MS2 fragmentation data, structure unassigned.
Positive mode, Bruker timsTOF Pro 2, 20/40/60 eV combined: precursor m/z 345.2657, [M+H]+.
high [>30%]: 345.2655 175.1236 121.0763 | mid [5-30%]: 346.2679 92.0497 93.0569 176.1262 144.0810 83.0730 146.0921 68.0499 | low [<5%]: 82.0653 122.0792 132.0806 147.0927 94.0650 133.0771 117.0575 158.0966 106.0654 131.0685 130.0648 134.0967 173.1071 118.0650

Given [M+H]+, one obtains M = 345.2657 - 1.0073 = 344.2584 Da.
The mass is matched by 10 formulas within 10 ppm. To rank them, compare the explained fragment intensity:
C20H32N4O +2.4 ppm, 79%
C13H29FN10 +6.8 ppm, 42%
C17H33FN4O2 -1.0 ppm, 24%
C18H37N2O2P -2.4 ppm, 14%
C17H36N4OS -7.4 ppm, 12%
Of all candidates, C20H32N4O explains the product ions best (+2.4 ppm, RDBE 7).
Fragment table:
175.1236 C11H15N2+, loss of C9H18N2O
144.0810 C10H10N+, loss of C10H23N3O
121.0763 C7H9N2+, loss of C13H24N2O
92.0497 C6H6N+, loss of C14H27N3O
83.0730 C5H9N+, loss of C15H24N3O
82.0653 C5H8N+, loss of C15H25N3O
68.0499 C4H6N+, loss of C16H27N3O
Solution: (5R,6S)-6-tert-butyl-5-({1-[(pyridin-2-yl)methyl]piperidin-4-yl}amino)piperidin-2-one (C20H32N4O), SMILES CC(C)(C)C1NC(=O)CCC1NC1CCN(Cc2ccccn2)CC1.
